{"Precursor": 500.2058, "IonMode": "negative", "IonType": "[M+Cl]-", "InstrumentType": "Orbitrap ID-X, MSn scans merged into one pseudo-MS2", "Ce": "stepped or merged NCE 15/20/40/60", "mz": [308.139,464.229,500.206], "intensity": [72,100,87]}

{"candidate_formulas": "C24H35NO8 (+0.3 ppm), C25H31N5O4 (-2.6 ppm), C23H30F3N5O2 (+2.7 ppm), C19H36ClF4N3O3 (-3.7 ppm), C21H41ClN3O2PS (+3.9 ppm); 63 CHNOPSFCl formulas within 5 ppm", "formula": "C25H31N5O4", "smiles": "O=C(NCCN1CCOCC1)Nc1ccc(C(=O)C=Cc2cccc(N3CCOCC3)n2)cc1"}
